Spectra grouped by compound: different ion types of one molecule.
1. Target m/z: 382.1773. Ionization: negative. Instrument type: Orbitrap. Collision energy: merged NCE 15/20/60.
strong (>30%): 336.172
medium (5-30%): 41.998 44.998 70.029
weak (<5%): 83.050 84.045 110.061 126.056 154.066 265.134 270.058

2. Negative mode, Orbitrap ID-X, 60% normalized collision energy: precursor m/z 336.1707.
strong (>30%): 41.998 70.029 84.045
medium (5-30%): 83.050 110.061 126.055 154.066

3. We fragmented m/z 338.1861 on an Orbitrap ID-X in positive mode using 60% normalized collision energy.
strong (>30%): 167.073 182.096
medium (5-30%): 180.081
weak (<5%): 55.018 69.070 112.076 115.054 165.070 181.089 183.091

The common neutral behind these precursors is 337.1791 from 382.1773 as [M+HCOO]-, 337.1780 from 336.1707 as [M-H]-, 337.1788 from 338.1861 as [M+H]+.
{"formula": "C20H23N3O2", "fragments": "from the [M+HCOO]- precursor, 336.172 C20H22N3O2-, 126.056 C6H8NO2-, 84.045 C4H6NO-, 70.029 C3H4NO-, 41.998 CNO-", "smiles": "CC(NC(=O)C1(C)CCC(=O)NC1)c1ccc(-c2cccnc2)cc1"}
